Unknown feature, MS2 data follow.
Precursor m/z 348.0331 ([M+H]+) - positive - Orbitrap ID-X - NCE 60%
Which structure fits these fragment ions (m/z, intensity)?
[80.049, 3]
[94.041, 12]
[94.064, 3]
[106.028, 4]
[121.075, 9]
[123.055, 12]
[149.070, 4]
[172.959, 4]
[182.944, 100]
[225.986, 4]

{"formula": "C15H14BrN3O2", "groups": "amide; benzene ring; pyridine; aryl bromide", "smiles": "O=C(NCCNC(=O)c1ccccc1Br)c1ccncc1"}
